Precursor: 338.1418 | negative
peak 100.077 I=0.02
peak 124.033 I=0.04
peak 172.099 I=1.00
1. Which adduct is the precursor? [M-H]-
2. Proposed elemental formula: C17H22FNO5
3. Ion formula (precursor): C17H21FNO5-
4. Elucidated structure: COc1ccc(CC(=O)N(CCC(=O)O)C2CCOCC2)cc1F
5. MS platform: Bruker timsTOF Pro 2
6. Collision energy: 20/40/60 eV combined
7. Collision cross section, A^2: 186.5
